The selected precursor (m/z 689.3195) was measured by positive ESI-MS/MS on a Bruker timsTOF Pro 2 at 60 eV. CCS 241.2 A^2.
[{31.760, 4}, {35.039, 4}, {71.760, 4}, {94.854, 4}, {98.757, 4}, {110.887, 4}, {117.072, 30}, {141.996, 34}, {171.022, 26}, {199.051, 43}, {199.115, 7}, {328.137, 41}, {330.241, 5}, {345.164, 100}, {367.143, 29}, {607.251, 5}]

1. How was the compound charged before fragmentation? [2M+H]+
2. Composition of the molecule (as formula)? C19H24N2O2S
3. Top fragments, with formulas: 328.137 C19H22NO2S+; 171.022 C6H7N2O2S+; 141.996 C5H4NO2S+
4. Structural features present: amide, alcohol, benzene ring, pyrrolidine, thiazole
5. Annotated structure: CCC1(CCc2ccccc2)CCCN1C(=O)c1csc(CO)n1
6. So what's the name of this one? {4-[2-ethyl-2-(2-phenylethyl)pyrrolidine-1-carbonyl]-1,3-thiazol-2-yl}methanol
